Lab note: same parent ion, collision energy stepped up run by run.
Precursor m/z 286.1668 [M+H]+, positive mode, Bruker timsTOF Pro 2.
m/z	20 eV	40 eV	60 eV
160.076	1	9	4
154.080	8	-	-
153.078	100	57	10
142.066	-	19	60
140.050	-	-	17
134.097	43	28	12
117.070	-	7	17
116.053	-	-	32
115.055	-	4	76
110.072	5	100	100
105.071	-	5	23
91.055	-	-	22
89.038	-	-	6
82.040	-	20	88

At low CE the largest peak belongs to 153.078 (C6H9N4O+); by high CE, 110.072 (C5H8N3+) is largest.
FORMULA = C15H19N5O
SMILES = CCn1cnnc1CNC(=O)N1CCc2ccccc2C1
NAME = N-[(4-ethyl-4H-1,2,4-triazol-3-yl)methyl]-1,2,3,4-tetrahydroisoquinoline-2-carboxamide
